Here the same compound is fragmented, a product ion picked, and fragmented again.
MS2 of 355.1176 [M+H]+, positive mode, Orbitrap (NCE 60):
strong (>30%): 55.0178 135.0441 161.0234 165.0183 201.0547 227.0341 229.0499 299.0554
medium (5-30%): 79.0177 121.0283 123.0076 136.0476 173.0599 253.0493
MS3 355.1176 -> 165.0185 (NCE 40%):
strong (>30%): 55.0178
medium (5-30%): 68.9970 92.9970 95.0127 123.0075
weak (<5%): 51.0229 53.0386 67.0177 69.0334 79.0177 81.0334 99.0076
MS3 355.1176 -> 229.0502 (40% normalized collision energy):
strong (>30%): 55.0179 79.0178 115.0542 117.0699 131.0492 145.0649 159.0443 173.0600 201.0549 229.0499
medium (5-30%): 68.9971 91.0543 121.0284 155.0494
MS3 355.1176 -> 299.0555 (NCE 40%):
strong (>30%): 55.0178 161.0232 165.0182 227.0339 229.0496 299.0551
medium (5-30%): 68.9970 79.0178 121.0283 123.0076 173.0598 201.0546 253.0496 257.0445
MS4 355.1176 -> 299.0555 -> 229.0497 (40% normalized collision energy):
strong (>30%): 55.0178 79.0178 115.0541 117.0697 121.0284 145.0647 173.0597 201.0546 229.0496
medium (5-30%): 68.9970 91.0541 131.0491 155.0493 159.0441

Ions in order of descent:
C20H19O6+ -(C7H10O2)-> C13H9O4+
C20H19O6+ -(C4H8)-> C16H11O6+ -(C3H2O2)-> C13H9O4+
FORMULA	C20H18O6
SMILES	c1c(O)c(CC=C(C)C)c2occ(-c3ccc(O)cc3O)c(=O)c2c1O
NAME	2,3-Dehydrokievitone
REPORTED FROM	Phaseolus vulgaris, Lupinus luteus, Phaseolus lunatus and others
